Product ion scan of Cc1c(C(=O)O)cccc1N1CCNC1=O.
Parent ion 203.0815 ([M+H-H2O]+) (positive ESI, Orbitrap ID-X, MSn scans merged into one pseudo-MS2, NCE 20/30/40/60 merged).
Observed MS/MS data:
30-100%: 89.038; 90.046; 117.057; 132.081; 175.087; 203.081
5-30%: 63.023; 91.054; 105.070
0-5%: 64.031; 79.054; 95.049; 103.054; 104.049; 118.065; 130.065
